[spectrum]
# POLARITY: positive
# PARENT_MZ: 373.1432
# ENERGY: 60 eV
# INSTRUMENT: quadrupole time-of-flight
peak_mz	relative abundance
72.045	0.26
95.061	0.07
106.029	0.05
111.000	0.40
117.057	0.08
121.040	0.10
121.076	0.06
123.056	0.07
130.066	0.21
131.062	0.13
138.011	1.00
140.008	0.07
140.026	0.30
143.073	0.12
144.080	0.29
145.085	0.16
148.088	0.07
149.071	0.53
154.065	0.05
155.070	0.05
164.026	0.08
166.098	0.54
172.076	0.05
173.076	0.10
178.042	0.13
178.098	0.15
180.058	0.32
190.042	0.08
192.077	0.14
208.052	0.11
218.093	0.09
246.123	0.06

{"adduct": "[M+H]+", "neutral_mass": "372.1353", "formula": "C19H21ClN4O2", "fragments": "166.098 C8H12N3O+, 149.071 C8H9N2O+, 138.011 C7H5ClN+", "smiles": "CN(C)C(=O)c1ccnc(NC(=O)C2CCN(c3ccccc3Cl)C2)c1"}
